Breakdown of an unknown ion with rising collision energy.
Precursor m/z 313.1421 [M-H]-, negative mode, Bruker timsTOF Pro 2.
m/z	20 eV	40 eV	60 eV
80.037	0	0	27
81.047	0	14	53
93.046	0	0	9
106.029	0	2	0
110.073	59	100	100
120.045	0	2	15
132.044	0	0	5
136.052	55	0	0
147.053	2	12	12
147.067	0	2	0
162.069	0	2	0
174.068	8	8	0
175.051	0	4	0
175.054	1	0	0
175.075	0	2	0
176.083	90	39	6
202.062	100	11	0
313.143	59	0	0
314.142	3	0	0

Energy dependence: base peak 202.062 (C10H8N3O2-) at low CE -> 110.073 (C5H8N3-) at high CE.
{"formula": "C15H18N6O2", "smiles": "Cc1nc2cc(=O)[nH]n2c(C)c1CC(=O)NCCc1ncc[nH]1"}
